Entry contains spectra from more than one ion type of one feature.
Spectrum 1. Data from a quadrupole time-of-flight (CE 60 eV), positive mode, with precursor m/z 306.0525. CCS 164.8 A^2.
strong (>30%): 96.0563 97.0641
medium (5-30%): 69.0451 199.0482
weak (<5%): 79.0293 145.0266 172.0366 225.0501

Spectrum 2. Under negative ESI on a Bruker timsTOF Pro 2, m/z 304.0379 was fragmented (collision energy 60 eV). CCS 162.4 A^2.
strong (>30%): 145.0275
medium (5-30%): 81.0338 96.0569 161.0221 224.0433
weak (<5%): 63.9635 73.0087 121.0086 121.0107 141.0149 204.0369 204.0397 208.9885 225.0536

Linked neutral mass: 305.0452 from 306.0525 as [M+H]+, 305.0452 from 304.0379 as [M-H]-
1. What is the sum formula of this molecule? C11H10F3N3O2S
2. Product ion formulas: from the [M+H]+ precursor, 145.0266 C7H4F3+; 79.0293 C4H3N2+; 69.0451 C3H5N2+
3. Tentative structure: Cn1ccc(NS(=O)(=O)c2ccc(C(F)(F)F)cc2)n1
